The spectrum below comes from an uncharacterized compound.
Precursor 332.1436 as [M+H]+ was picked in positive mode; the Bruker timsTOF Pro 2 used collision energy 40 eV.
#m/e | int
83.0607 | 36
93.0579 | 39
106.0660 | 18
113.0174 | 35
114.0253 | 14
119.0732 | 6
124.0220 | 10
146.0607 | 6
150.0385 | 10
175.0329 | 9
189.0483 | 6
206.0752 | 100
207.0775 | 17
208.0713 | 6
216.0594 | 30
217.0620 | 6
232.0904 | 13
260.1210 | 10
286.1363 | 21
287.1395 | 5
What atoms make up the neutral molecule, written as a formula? C17H21N3O2S. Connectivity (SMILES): CC(OCC1CC1)C(=O)Nc1ccccc1Sc1nccn1C.
